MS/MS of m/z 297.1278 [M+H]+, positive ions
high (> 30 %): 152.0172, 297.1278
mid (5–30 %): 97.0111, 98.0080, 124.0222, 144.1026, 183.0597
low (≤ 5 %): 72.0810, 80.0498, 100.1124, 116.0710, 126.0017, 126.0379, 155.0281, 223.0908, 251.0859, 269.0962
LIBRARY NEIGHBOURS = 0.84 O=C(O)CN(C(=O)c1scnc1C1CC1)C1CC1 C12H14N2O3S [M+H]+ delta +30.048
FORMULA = C14H20N2O3S
PRECURSOR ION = C14H21N2O3S+
FRAGMENTS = 183.0597 C8H11N2OS+, 152.0172 C7H6NOS+, 124.0222 C6H6NS+
SMILES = CCOC(=O)C(C)(C)N(C)C(=O)c1scnc1C1CC1
NAME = ethyl 2-[1-(4-cyclopropyl-1,3-thiazol-5-yl)-N-methylformamido]-2-methylpropanoate
INSTRUMENT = Bruker timsTOF Pro 2
COLLISION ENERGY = 20/40/60 eV combined
CCS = 170.4
